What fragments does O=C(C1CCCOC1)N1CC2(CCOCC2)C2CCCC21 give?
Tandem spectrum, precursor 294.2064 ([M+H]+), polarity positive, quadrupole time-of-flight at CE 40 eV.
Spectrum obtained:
67.0548:10 (C5H7+)
79.0544:5 (C6H7+)
85.0652:30 (C5H9O+)
91.0552:4 (C7H7+)
93.0707:7 (C7H9+)
105.0708:4 (C8H9+)
113.0605:27 (C6H9O2+)
119.0865:4 (C9H11+)
121.1023:13 (C9H13+)
142.0870:7 (C7H12NO2+)
151.1124:12 (C10H15O+)
180.1388:4 (C11H18NO+)
182.1549:100 (C11H20NO+)
194.1545:10 (C12H20NO+)
208.1337:7 (C12H18NO2+)
294.2067:33 (C17H28NO3+)
